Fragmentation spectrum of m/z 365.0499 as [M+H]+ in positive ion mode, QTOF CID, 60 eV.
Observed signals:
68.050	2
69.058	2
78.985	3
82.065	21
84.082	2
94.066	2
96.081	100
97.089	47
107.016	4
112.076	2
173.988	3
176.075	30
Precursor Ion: C14H19Cl2N2O3S+
Formula: C14H18Cl2N2O3S
Groups: amide, tertiary amine, benzene ring, pyrrolidine, aryl chloride
Smiles: CS(=O)(=O)CCN1CCCC1C(=O)Nc1cc(Cl)cc(Cl)c1
